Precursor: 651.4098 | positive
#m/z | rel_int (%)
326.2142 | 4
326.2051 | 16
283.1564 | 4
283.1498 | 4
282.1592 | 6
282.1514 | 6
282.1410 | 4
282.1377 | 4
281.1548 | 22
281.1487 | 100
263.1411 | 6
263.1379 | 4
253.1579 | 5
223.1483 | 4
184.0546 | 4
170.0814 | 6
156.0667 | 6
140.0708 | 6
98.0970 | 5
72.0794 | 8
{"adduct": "[2M+H]+", "neutral_mass": "325.2002", "formula": "C16H27N3O4", "groups": "carboxylic acid; amide; lactam; tertiary amine", "smiles": "CN(C)CCN(CC(=O)O)C(=O)C1CC(=O)N(C2CCCC2)C1", "instrument": "Bruker timsTOF Pro 2", "collision_energy": "60 eV", "ccs": "249.9"}
